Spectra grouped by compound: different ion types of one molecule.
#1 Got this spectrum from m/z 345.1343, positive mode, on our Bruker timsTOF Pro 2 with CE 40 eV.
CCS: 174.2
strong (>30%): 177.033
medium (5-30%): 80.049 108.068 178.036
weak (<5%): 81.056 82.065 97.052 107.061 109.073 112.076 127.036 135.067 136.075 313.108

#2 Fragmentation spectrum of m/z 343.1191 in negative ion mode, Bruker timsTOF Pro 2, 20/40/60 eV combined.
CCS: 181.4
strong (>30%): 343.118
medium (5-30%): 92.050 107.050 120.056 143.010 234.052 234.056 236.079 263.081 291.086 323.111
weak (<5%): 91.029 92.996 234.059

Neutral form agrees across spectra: 344.1270 from 345.1343 as [M+H]+, 344.1264 from 343.1191 as [M-H]-.
Formula: C15H16F4N4O
Fragments: from the [M-H]- precursor, 323.111 C15H14F3N4O-, 291.086 C14H10F3N4-, 234.056 C10H8F4NO-, 143.010 C7H2F3-, 120.056 C6H6N3-
Smiles: COC1CN(Cc2cc(C(F)(F)F)ccc2F)CC1c1c[nH]nn1
